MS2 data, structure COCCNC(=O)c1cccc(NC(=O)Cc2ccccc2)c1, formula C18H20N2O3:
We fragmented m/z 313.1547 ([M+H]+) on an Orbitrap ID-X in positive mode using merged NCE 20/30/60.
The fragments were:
high (>30%): 238.0862, 91.0541
mid (5-30%): 281.1285, 182.0964, 165.0698, 313.1545, 184.0756, 167.0729, 180.0808
low (<5%): 181.0885, 92.0493, 110.0599, 120.0442, 210.0915, 155.0854
